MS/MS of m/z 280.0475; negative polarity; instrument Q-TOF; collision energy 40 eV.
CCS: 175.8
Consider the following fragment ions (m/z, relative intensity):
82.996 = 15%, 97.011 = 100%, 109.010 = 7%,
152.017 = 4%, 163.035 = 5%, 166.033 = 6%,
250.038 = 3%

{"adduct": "[M-H]-", "neutral_mass": "281.0544", "precursor_ion": "C13H14NO2S2-", "fragments": "250.038 C12H12NOS2-, 166.033 C8H8NOS-, 152.017 C7H6NOS-, 109.010 C6H5S-, 97.011 C5H5S-, 82.996 C4H3S-", "neutral_losses": "CH2O (formaldehyde) to 250.038", "formula": "C13H15NO2S2", "rdbe": "7", "groups": "amide, alcohol, thiophene", "smiles": "Cc1cscc1C(=O)NC(CCO)c1cccs1"}
